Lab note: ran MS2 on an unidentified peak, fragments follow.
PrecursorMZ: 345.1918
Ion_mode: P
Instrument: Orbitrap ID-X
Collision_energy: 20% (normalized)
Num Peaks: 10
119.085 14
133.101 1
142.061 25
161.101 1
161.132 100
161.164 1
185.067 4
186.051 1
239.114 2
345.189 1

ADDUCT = [M+H]+
NEUTRAL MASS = 344.1848
PRECURSOR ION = C18H25N4O3+
FRAGMENTS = 185.067 C6H9N4O3+, 161.132 C12H17+, 142.061 C5H8N3O2+, 119.085 C9H11+
FORMULA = C18H24N4O3
RDBE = 9
GROUPS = imide, urea, benzene ring
SMILES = CCc1ccc(C(NC(=O)N2CC3(C2)NC(=O)NC3=O)C(C)C)cc1
